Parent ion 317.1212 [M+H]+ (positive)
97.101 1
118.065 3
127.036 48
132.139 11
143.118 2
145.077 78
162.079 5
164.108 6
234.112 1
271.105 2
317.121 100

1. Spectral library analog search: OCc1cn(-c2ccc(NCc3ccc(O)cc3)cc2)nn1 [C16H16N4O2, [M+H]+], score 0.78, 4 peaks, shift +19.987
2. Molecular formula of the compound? C16H14F2N4O
3. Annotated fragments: 127.036 C7H5F2+
4. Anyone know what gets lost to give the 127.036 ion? C9H10N4O
5. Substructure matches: alcohol, aniline nitrogen, benzene ring, aryl fluoride
6. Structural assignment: OCc1cn(-c2ccc(NCc3ccc(F)c(F)c3)cc2)nn1
7. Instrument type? Bruker timsTOF Pro 2
8. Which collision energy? 20 eV
9. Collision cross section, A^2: 173.5
